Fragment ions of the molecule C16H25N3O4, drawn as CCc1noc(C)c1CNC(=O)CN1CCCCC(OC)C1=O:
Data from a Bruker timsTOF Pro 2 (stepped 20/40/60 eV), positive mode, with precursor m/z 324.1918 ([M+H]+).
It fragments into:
High [above 30% of base peak]: 184.0979 [C9H14NO3+] 156.1027 [C8H14NO2+] 128.1079 [C7H14NO+] 306.1813 [C16H24N3O3+]
Mid [5-30%]: 191.0825 [C10H11N2O2+] 98.0971 [C6H12N+] 121.0767 [C7H9N2+] 96.0451 [C5H6NO+] 324.1919 [C16H26N3O4+] 209.0926 [C10H13N2O3+] 149.0716 [C8H9N2O+] 96.0812 [C6H10N+] 124.0765 [C7H10NO+]
Low [below 5%]: 234.1243 [C12H16N3O2+] 94.0655 [C6H8N+] 252.1350 [C12H18N3O3+] 163.0872 [C9H11N2O+] 105.0454 [C6H5N2+] 106.0525 [C6H6N2+]
CCS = 177.7
